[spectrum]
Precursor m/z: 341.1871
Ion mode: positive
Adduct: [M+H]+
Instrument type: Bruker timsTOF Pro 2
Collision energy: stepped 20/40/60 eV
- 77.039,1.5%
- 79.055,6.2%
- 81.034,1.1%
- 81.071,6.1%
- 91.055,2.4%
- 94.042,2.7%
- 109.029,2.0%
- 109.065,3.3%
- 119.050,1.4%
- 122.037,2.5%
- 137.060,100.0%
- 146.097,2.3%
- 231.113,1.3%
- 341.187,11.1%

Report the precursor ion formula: C20H25N2O3+. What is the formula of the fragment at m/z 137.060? C8H9O2+. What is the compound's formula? C20H24N2O3. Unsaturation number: 10. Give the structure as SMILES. C1(=O)C(N(C)C(=O)c2ccoc2C(C)C)CCCN1c1ccccc1.
